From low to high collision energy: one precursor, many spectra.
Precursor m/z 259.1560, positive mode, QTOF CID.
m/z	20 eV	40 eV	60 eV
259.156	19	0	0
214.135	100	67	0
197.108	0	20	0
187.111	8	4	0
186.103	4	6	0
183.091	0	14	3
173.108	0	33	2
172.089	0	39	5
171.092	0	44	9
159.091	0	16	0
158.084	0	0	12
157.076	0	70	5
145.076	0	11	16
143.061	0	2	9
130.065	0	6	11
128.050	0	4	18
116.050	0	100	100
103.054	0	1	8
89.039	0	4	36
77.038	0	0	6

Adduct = [M+H]+
Fragments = 214.135 C13H16N3+, 197.108 C13H13N2+, 183.091 C12H11N2+, 172.089 C10H10N3+, 171.092 C11H11N2+, 159.091 C10H11N2+, 158.084 C10H10N2+, 157.076 C10H9N2+
Formula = C14H18N4O
Name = 2-{methyl[(4-methylquinazolin-2-yl)methyl]amino}propanamide
Smiles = Cc1nc(CN(C)C(C)C(N)=O)nc2ccccc12
